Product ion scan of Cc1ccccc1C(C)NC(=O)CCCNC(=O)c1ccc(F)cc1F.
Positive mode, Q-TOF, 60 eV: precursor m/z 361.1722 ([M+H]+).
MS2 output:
	119.086  100
	141.015  84 [C7H3F2O+]
	91.055  51
	117.071  37
	113.020  18 [C6H3F2+]
	103.055  13
	104.063  12
	115.055  9
